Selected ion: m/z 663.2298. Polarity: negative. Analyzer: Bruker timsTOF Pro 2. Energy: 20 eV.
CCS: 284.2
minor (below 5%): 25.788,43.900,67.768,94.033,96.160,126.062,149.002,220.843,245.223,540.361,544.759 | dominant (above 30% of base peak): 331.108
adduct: [2M-H]-
formula: C17H17FN2O4
smiles: CC(CC(=O)O)(NC(=O)c1cc(C2CC2)no1)c1ccc(F)cc1
